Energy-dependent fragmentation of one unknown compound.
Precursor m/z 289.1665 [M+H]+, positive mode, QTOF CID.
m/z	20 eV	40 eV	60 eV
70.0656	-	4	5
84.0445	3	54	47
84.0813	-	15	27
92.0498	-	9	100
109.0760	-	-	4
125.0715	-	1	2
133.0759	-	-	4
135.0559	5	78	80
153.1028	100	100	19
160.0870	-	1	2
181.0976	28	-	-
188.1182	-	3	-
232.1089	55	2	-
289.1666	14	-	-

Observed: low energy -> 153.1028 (C8H13N2O+) base peak; high energy -> 92.0498 (C6H6N+) base peak.
1. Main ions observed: 232.1089 C12H14N3O2+; 181.0976 C9H13N2O2+; 153.1028 C8H13N2O+; 135.0559 C7H7N2O+; 92.0498 C6H6N+; 84.0813 C5H10N+; 84.0445 C4H6NO+
2. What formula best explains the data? C15H20N4O2
3. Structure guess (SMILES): Cc1cccc(NC(=O)C2CCCN2C(=O)N2CCC2)n1
